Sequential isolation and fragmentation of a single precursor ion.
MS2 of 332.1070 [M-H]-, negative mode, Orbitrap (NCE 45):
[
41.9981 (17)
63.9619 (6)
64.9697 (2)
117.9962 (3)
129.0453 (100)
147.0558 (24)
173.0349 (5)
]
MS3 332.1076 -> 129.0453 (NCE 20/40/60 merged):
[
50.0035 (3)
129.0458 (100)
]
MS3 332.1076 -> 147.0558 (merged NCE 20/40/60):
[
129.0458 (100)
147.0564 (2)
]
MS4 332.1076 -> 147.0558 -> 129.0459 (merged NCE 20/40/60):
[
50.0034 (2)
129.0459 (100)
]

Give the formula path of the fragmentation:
C16H18N3O3S- -(C8H13NO3S)-> C8H5N2-
formula: C16H19N3O3S
smiles: CC1(C)CC(NC(=O)c2ccnc3ccncc23)CCS1(=O)=O
